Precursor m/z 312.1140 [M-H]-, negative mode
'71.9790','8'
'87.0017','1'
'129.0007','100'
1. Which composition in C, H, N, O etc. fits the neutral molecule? C12H19N5O3S
2. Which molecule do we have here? 3-{[1-(4-acetylpiperazin-1-yl)-1-oxopropan-2-yl]sulfanyl}-4-methyl-4,5-dihydro-1H-1,2,4-triazol-5-one
3. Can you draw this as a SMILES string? CC(=O)N1CCN(C(=O)C(C)Sc2n[nH]c(=O)n2C)CC1
4. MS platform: Bruker timsTOF Pro 2
5. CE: 60 eV
6. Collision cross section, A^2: 170.2
